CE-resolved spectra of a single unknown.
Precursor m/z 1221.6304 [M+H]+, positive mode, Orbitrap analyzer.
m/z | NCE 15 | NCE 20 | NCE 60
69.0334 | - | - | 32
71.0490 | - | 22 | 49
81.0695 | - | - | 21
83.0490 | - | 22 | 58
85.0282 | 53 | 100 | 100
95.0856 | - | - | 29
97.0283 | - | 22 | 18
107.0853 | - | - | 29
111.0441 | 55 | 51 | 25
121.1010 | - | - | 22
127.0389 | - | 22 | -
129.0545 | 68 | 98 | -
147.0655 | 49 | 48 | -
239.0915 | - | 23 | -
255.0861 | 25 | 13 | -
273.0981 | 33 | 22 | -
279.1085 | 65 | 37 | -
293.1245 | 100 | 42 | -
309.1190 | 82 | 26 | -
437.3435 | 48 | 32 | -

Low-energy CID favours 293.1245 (C12H21O8+), whereas high-energy CID favours 85.0282 (C4H5O2+).
1. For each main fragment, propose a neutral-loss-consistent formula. 309.1190 C12H21O9+; 293.1245 C12H21O8+; 279.1085 C11H19O8+; 273.0981 C12H17O7+; 147.0655 C6H11O4+; 129.0545 C6H9O3+; 127.0389 C6H7O3+; 111.0441 C6H7O2+
2. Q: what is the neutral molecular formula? C59H96O26
3. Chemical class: Lipids and lipid-like molecules > Prenol lipids > Terpene glycosides
4. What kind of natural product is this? Terpenoids > Triterpenoids > Lupane triterpenoids
5. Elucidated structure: C=C(C)C1CCC2(C(=O)OC3OC(COC4OC(CO)C(OC5OC(C)C(O)C(O)C5O)C(O)C4O)C(O)C(O)C3O)CCC3(C)C(CCC4C5(C)CCC(OC6OCC(O)C(O)C6OC6OC(C)C(O)C(O)C6O)C(C)(CO)C5CCC43C)C12
6. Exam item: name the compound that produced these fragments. Anemoside B4
